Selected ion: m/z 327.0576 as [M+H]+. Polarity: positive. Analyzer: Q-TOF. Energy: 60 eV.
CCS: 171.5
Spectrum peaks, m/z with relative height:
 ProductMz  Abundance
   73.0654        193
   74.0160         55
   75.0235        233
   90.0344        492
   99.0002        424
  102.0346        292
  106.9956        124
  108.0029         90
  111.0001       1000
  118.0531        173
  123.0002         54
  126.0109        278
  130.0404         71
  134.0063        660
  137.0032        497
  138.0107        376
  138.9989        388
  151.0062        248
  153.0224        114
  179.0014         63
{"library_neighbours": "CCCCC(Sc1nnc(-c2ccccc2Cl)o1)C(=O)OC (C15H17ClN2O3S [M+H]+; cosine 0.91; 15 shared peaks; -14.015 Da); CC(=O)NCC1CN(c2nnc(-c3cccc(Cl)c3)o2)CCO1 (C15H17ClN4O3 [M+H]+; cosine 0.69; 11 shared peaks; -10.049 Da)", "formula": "C14H15ClN2O3S", "fragments": "179.0014 C8H4ClN2O+; 153.0224 C7H6ClN2+; 151.0062 C7H4ClN2+; 118.0531 C7H6N2+; 111.0001 C6H4Cl+; 75.0235 C6H3+; 74.0160 C6H2+; 73.0654 C4H9O+", "smiles": "COC(=O)C(Sc1nnc(-c2ccccc2Cl)o1)C(C)C"}
